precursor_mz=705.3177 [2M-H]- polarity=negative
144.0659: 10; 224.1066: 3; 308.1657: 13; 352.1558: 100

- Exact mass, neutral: 353.1627
- Elemental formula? C21H23NO4
- Proposed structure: COC1(C(=O)O)CCN(C(=O)CC(c2ccccc2)c2ccccc2)C1
- Instrument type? Bruker timsTOF Pro 2
- Energy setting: 40 eV
- CCS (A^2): 262.4
